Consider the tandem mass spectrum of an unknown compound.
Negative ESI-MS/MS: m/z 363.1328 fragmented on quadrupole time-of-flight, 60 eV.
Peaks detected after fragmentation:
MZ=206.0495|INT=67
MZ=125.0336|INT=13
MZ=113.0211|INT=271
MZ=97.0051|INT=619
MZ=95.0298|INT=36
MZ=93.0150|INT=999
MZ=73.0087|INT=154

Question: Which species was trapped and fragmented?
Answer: [M-H]-
Question: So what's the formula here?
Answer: C19H19F3N2O2
Question: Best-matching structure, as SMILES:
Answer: CC(C)C(NC(=O)c1c(F)cccc1F)C(=O)NCc1ccc(F)cc1
Question: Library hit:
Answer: 2-[(2,6-difluorophenyl)formamido]-N-[(4-fluorophenyl)methyl]-3-methylbutanamide
